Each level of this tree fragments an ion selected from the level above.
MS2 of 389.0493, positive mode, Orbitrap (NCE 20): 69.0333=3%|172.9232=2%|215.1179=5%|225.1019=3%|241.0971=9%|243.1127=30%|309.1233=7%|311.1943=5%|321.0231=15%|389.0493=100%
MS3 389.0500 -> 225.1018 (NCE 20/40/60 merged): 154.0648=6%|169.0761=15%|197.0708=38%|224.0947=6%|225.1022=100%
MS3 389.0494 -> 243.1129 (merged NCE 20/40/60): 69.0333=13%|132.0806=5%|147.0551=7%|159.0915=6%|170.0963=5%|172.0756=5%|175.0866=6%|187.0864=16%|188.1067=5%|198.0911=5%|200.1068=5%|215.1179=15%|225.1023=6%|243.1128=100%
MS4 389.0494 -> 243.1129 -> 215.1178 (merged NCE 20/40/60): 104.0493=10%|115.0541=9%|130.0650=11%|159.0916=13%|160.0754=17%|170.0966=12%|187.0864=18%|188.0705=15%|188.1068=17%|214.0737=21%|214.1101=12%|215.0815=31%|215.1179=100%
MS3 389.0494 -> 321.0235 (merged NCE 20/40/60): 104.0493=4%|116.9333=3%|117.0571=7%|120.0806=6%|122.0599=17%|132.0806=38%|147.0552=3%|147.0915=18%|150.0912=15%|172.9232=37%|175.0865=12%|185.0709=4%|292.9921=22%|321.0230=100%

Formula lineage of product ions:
C18H18BrN2O3+ -(C4H5BrO2)-> C14H13N2O+
C18H18BrN2O3+ -(C4H3BrO)-> C14H15N2O2+ -(CO)-> C13H15N2O+
C18H18BrN2O3+ -(C4H4O)-> C14H14BrN2O2+
Q: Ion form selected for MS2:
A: [M+H]+
Q: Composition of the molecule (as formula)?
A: C18H17BrN2O3
Q: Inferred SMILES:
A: O=C(Nc1ccc2c(c1)N(C(=O)C1CC1)CCC2)c1ccc(Br)o1
